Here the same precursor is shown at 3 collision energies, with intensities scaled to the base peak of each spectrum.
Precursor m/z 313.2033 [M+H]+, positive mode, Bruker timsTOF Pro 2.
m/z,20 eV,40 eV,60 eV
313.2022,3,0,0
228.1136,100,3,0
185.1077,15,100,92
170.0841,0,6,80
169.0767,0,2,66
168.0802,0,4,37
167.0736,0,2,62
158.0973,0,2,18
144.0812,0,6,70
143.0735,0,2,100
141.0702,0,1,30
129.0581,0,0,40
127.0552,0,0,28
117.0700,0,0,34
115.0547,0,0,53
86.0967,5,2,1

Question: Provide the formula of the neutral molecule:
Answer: C18H24N4O
Question: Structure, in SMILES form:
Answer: Cc1cc(C)n(-c2ccccc2CNC(=O)N(C)C2CCC2)n1
